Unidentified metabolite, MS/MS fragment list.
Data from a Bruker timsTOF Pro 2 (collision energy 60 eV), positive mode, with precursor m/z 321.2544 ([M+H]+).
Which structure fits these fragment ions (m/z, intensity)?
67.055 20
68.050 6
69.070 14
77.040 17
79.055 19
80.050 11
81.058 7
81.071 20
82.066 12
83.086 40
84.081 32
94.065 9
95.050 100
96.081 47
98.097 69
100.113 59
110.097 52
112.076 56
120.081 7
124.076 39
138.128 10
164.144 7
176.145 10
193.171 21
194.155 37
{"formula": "C19H32N2O2", "smiles": "C=C(C)CC(C)C(=O)N1CCCCCCNC(=O)C2CCCC21", "name": "1-(2,4-dimethylpent-4-enoyl)-tetradecahydrocyclopenta[b]1,5-diazacycloundecan-9-one"}
